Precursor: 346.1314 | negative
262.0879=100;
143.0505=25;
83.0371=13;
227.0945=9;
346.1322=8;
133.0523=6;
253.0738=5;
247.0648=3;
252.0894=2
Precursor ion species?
[M-H]-
Provide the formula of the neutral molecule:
C19H17N5O2
Fragment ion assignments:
262.0879 C17H12NO2-; 143.0505 C10H7O-; 83.0371 C2H3N4-
Tentative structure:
c1cc(O)cc(C2C(C(=O)Nc3ccccc3)=C(C)Nc3ncnn32)c1
Which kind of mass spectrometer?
Bruker timsTOF Pro 2
Collision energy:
20/40/60 eV combined
Collision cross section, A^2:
184.4
